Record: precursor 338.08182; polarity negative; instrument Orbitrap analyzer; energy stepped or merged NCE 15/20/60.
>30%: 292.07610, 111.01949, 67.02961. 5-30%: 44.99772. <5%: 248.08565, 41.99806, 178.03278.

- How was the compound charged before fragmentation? [M+HCOO]-
- Possible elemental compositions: C13H15N3O3S (+0.7 ppm), C13H12F5NO (-1.0 ppm), C8H10F3N7O2 (-4.1 ppm), C10H13F6NO2 (-4.9 ppm); 23 CHNOPSFCl formulas within 5 ppm
- Which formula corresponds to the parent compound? C13H15N3O3S
- Name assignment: 1-{2-[(5-ethylthiophen-2-yl)formamido]ethyl}-1H-imidazole-4-carboxylic acid
- Resolved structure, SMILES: CCc1ccc(C(=O)NCCn2cnc(C(=O)O)c2)s1
